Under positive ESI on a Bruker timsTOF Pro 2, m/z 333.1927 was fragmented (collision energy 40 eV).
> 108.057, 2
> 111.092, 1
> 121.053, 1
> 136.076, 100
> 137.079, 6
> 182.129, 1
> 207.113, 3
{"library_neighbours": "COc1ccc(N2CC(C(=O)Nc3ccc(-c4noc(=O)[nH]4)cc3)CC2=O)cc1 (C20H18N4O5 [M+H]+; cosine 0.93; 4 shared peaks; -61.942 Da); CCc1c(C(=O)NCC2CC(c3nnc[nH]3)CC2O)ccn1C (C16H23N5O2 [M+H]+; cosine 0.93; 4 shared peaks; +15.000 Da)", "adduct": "[M+H]+", "candidate_formulas": "C12H27F3N4OS (-1.0 ppm), C17H24N4O3 (+1.8 ppm), C14H25F5N2O (-9.9 ppm); 26 CHNOPSFCl formulas within 10 ppm", "formula": "C17H24N4O3", "precursor_ion": "C17H25N4O3+", "fragments": "136.076 C8H10NO+", "smiles": "COc1cccc(NC(=O)CN(C)Cc2nc(CC(C)C)no2)c1"}
